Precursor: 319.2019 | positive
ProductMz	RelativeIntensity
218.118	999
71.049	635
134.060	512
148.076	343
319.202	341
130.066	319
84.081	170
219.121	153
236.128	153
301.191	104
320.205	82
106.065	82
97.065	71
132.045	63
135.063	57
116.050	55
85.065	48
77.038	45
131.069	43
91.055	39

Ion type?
[M+H]+
Formulas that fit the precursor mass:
C18H26N2O3 (+0.9 ppm), C11H26N8OS (-1.3 ppm), C11H23FN8O2 (+5.7 ppm), C18H29ClF2 (+6.4 ppm), C15H30N2O3S (-9.7 ppm); 17 CHNOPSFCl formulas within 10 ppm
Which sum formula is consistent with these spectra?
C18H26N2O3
Give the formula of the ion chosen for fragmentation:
C18H27N2O3+
Structure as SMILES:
O=C(c1ccccc1NCCC1CCCO1)N1CCCC1CO
MS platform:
Bruker timsTOF Pro 2
Which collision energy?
20/40/60 eV combined
Collision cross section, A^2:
178.1
